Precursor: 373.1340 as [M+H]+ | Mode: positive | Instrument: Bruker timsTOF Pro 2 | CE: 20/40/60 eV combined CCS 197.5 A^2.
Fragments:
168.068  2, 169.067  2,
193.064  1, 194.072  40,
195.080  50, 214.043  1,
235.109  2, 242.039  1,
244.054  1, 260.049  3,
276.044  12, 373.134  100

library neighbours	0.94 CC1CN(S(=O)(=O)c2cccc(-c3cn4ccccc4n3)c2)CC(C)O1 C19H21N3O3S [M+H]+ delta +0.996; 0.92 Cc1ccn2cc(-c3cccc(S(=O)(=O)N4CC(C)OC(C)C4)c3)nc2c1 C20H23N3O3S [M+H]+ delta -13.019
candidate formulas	C16H25N2O4PS (-1.5 ppm), C18H20N4O3S (+3.0 ppm), C16H17FN8S (-3.7 ppm), C17H22ClFN2O4 (+4.1 ppm), C12H21N8O2PS (+5.8 ppm); 113 CHNOPSFCl formulas within 10 ppm
formula	C18H20N4O3S
precursor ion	C18H21N4O3S+
fragments	260.049 C12H10N3O2S+; 194.072 C12H8N3+
smiles	n12cccnc1nc(-c1cccc(S(=O)(=O)N3CC(C)OC(C)C3)c1)c2
name	2-{3-[(2,6-dimethyl-4-morpholinyl)sulfonyl]phenyl}imidazo[1,2-a]pyrimidine
